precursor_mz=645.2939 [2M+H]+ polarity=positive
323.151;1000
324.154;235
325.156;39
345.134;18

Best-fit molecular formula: C18H18N4O2
Which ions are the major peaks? 323.151 C18H19N4O2+
Which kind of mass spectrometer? Bruker timsTOF Pro 2
Which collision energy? 20 eV
CCS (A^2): 248.4
